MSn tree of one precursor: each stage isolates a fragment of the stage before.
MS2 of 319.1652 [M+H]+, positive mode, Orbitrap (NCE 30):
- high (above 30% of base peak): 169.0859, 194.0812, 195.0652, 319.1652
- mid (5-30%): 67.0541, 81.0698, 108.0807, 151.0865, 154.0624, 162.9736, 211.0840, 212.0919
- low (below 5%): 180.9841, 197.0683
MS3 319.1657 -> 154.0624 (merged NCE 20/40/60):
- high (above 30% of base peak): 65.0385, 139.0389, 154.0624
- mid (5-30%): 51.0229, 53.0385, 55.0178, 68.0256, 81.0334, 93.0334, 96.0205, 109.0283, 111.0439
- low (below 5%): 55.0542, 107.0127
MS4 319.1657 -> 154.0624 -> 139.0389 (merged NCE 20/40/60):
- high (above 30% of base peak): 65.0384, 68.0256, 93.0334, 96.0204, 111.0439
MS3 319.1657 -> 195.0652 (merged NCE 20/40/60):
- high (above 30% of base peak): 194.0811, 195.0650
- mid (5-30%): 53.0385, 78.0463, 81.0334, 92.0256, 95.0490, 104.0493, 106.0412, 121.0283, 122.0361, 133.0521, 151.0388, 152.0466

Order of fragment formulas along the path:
C17H23N2O4+ -(C9H13N2O)-> C8H10O3+ -(CH3)-> C7H7O3+
C17H23N2O4+ -(C7H12N2)-> C10H11O4+
FORMULA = C17H22N2O4
NAME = N'-[(2E)-bicyclo[2.2.1]hept-2-ylidene]-3,4,5-trimethoxybenzohydrazide
SMILES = COc1cc(C(=O)NN=C2CC3CCC2C3)cc(OC)c1OC
